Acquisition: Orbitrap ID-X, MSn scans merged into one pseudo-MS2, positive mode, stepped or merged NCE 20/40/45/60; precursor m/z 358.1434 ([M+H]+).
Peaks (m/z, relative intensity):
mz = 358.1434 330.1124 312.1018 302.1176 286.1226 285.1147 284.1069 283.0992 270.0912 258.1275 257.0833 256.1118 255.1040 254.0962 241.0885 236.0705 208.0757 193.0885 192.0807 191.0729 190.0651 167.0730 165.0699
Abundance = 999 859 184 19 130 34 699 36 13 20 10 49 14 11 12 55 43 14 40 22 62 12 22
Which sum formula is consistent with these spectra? C23H19NO3
Report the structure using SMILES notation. C(C(=O)OCC)c1cc(-c2ccccc2O)nc2ccc3ccccc3c12
